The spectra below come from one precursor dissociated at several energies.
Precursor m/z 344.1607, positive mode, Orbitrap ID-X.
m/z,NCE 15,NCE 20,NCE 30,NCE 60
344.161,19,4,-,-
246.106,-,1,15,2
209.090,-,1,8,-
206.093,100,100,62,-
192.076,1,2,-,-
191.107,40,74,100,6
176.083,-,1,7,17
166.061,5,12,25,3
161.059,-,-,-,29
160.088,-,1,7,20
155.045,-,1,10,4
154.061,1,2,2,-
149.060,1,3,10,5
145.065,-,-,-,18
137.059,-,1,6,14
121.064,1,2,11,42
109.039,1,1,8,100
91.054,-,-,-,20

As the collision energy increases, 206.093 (C10H12N3O2+) gives way to 109.039 (C5H5N2O+) as the dominant ion.
Q: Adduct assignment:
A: [M+H]+
Q: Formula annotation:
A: C18H21N3O4
Q: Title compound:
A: 4-[2-(2,5-dimethoxyphenyl)pyrrolidine-1-carbonyl]-2-methoxypyrimidine
Q: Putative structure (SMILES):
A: n1ccc(C(=O)N2CCCC2c2cc(OC)ccc2OC)nc1OC
